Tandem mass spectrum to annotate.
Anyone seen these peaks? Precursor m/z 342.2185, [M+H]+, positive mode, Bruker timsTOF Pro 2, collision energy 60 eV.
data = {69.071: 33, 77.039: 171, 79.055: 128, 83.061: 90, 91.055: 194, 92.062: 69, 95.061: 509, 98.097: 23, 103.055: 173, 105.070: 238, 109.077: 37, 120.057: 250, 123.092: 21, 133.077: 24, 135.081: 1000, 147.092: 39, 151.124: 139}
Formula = C20H27N3O2
Smiles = COc1cc(CC(=O)N2CC(c3cnn(C)c3)C(C)(C)C2)ccc1C
Name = 1-[3,3-dimethyl-4-(1-methyl-1H-pyrazol-4-yl)pyrrolidin-1-yl]-2-(3-methoxy-4-methylphenyl)ethan-1-one
